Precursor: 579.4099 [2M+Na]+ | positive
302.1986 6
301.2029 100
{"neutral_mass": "278.2107", "formula": "C15H26N4O", "instrument": "Bruker timsTOF Pro 2", "collision_energy": "stepped 20/40/60 eV"}
